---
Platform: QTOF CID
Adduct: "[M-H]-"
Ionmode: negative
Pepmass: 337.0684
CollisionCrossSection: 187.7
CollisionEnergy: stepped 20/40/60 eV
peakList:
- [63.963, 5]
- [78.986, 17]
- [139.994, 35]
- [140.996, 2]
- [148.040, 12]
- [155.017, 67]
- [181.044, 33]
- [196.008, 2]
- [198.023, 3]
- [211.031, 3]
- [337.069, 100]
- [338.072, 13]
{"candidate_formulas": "C15H18N2O3S2 (-0.6 ppm), C9H19N6O2PS2 (+2.4 ppm), C14H13F2N4O2P (+3.7 ppm), C12H11FN6O5 (-5.4 ppm), C13H17F3N2OS2 (+6.6 ppm); 111 CHNOPSFCl formulas within 10 ppm", "formula": "C15H18N2O3S2", "smiles": "CCc1nc(CCNC(=O)c2ccc(S(C)(=O)=O)cc2)cs1", "name": "N-[2-(2-ethyl-1,3-thiazol-4-yl)ethyl]-4-methanesulfonylbenzamide"}
